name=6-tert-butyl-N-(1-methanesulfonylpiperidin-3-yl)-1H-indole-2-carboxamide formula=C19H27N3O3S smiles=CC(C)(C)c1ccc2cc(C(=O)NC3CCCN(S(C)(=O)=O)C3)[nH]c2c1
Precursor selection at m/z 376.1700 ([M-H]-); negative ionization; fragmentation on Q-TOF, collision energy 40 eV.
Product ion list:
[
78.986;0.10
157.090;0.05
172.112;0.65
215.115;0.02
298.193;1.00
376.169;0.05
]
Collision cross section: 209.3
